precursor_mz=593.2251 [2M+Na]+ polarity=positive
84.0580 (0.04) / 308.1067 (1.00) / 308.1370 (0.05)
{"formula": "C14H17F2NO3", "fragments": "308.1067 C14H17F2NNaO3+, 84.0580 C5H8O+", "rdbe": "6", "smiles": "O=C(Cc1c(F)cccc1F)N1CC(OC)CC1CO", "instrument": "Bruker timsTOF Pro 2", "collision_energy": "60 eV", "ccs": "225.8"}
